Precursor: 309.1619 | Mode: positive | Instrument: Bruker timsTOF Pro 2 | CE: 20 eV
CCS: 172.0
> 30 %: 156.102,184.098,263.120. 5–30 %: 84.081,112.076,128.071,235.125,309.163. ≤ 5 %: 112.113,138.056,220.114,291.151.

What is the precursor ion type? [M+H]+
Elemental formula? C16H21FN2O3
Determine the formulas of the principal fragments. 263.120 C14H16FN2O2+, 235.125 C13H16FN2O+, 220.114 C13H15FNO+, 184.098 C9H14NO3+, 156.102 C8H14NO2+, 128.071 C6H10NO2+, 112.076 C6H10NO+, 84.081 C5H10N+
What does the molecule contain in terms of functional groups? amide; carbamate; benzene ring; piperidine; aryl fluoride
Which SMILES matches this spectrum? CCOC(=O)N1CCCC(C(=O)Nc2ccc(C)c(F)c2)C1
